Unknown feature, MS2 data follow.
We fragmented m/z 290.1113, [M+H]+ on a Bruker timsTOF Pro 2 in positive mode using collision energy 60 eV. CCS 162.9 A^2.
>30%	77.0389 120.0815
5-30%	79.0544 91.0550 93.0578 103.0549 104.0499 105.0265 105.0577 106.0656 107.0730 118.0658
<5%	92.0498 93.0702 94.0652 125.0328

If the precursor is [M+H]+, then M = 290.1113 - 1.0073 = 289.1040 Da.
Tolerance 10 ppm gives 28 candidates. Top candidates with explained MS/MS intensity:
C12H14F3N3O2 +0.7 ppm, 100%
C10H11N9O2 +1.6 ppm, 100%
C9H15N5O6 +6.2 ppm, 100%
Fragment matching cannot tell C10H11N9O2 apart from C12H14F3N3O2; the correct formula is C12H14F3N3O2 (+0.7 ppm, RDBE 6).
Assigned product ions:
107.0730 C7H9N+, loss of C5H6F3N2O2
106.0656 C7H8N+, loss of C5H7F3N2O2
105.0577 C7H7N+, loss of C5H8F3N2O2
104.0499 C7H6N+, loss of C5H9F3N2O2
77.0389 C6H5+, loss of C6H10F3N3O2; phenyl
Substructures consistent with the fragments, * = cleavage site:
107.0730 *N(C)c1ccccc1
106.0656 *N(C)c1ccccc1
105.0577 *N(C)c1ccccc1
104.0499 *N(C)c1ccccc1
Compound: CN(CC(=O)NC(=O)NCC(F)(F)F)c1ccccc1; Formula: C12H14F3N3O2
